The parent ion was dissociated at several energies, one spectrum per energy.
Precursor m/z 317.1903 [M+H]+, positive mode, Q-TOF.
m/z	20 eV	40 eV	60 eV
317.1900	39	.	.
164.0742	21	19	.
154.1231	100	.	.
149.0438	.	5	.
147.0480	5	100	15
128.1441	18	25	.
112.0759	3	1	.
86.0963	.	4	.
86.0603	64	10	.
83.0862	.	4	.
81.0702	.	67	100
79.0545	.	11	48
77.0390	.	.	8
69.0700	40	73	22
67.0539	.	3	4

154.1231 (C9H16NO+) rules the low-energy spectrum, and 81.0702 (C6H9+) rules the high-energy one.
Formula: C15H28N2O3S
Smiles: CC(C)N(CC1CCC1)C(=O)NCC1CCS(=O)(=O)CC1
